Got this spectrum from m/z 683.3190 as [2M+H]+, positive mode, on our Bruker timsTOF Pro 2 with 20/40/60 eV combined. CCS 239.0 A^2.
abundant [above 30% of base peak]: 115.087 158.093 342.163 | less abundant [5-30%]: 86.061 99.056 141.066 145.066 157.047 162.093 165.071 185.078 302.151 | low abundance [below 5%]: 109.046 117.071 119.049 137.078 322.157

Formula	C16H21F2N3O3
Fragments	342.163 C16H22F2N3O3+, 158.093 C6H12N3O2+, 115.087 C5H11N2O+
Groups	lactam; urea; benzene ring
Smiles	CCC(NC(=O)N1CCNC(=O)CC1)c1ccccc1OC(F)F
Name	N-{1-[2-(difluoromethoxy)phenyl]propyl}-5-oxo-1,4-diazepane-1-carboxamide
